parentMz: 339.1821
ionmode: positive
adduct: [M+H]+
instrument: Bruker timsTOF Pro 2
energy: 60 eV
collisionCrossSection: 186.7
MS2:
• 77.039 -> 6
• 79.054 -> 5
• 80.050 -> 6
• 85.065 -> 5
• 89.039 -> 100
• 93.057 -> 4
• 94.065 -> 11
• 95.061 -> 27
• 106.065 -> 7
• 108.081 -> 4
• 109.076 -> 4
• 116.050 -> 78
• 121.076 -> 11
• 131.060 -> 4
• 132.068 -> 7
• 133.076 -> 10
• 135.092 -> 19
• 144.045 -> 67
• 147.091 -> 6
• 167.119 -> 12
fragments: 144.045 C9H6NO+; 116.050 C8H6N+; 95.061 C5H7N2+
diagnostic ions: 77.039 = phenyl
formula: C19H22N4O2
name: 2-[(3S,4R)-3-(methoxymethyl)-4-(1-methyl-1H-pyrazol-4-yl)pyrrolidine-1-carbonyl]-1H-indole
smiles: COCC1CN(C(=O)c2cc3ccccc3[nH]2)CC1c1cnn(C)c1
